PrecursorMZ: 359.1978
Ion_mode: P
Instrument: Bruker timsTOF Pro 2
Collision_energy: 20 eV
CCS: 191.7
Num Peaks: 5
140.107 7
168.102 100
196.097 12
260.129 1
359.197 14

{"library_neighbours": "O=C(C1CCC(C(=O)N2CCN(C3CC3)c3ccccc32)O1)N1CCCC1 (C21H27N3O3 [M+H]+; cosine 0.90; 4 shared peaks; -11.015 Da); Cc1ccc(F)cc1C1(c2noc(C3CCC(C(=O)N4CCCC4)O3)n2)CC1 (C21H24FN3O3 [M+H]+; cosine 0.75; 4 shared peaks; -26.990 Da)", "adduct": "[M+H]+", "candidate_formulas": "C14H32Cl2N4O2 (+0.8 ppm), C20H26N2O4 (+3.5 ppm), C17H30N2O4S (-5.9 ppm), C15H27ClN6O2 (+5.9 ppm); 54 CHNOPSFCl formulas within 10 ppm", "formula": "C20H26N2O4", "smiles": "COc1cccc(C2(NC(=O)C3CCC(C(=O)N4CCCC4)O3)CC2)c1"}
